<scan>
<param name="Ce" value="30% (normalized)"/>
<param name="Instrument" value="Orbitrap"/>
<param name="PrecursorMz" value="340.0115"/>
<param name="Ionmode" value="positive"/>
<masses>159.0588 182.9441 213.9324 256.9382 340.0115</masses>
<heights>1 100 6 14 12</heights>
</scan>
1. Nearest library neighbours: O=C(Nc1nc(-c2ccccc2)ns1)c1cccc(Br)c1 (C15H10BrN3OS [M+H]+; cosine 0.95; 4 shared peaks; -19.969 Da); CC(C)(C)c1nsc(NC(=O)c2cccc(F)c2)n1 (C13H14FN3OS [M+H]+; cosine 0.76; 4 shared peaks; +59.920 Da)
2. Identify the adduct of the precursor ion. [M+H]+
3. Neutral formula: C13H14BrN3OS
4. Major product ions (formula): 182.9441 C7H4BrO+
5. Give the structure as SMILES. CC(C)(C)c1nsc(NC(=O)c2ccccc2Br)n1
